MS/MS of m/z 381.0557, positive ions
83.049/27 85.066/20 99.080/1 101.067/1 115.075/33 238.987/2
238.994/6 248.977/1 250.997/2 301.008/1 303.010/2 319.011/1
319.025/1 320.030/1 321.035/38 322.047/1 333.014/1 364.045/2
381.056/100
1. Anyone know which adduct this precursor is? [M+H]+
2. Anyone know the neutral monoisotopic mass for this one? 380.0484
3. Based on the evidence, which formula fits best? C15H17BrN4O3
4. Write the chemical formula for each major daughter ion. 321.035 C13H14BrN4O+, 238.994 C8H8BrN4+, 115.075 C6H11O2+, 85.066 C5H9O+, 83.049 C5H7O+
5. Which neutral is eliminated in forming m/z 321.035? C2H4O2
6. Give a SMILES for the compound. COC(C(=O)Nc1cc(Br)ccc1-n1cncn1)C1CCOC1
7. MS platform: Bruker timsTOF Pro 2
8. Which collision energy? 20 eV
9. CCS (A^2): 174.5
